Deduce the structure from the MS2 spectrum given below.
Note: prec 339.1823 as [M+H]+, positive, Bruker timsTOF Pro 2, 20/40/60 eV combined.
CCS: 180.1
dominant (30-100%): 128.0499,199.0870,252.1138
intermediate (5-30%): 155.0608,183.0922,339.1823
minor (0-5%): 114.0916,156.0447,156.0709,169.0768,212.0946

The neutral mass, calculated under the [M+H]+ assumption, is 339.1823 - 1.0073 = 338.1750 Da.
Candidates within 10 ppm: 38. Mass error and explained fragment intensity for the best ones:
C10H24FN8O2P +1.9 ppm, 89%
C19H22N4O2 +2.2 ppm, 98%
C9H20F2N10O2 +3.4 ppm, 74%
C14H23ClN8 +4.7 ppm, 85%
C12H19FN10O +6.8 ppm, 98%
Tied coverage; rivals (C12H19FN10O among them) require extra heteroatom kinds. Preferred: C19H22N4O2, +2.2 ppm, RDBE 11.
Here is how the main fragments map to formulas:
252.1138 C15H14N3O+, loss of morpholine (C4H9NO)
199.0870 C12H11N2O+, loss of C7H12N2O
183.0922 C12H11N2+, loss of C7H12N2O2
155.0608 C10H7N2+, loss of C9H16N2O2
128.0499 C9H6N+, loss of C10H17N3O2
Structure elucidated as N#CCCN(CCN1CCOCC1)C(=O)c1nccc2ccccc12; its formula is C19H22N4O2.
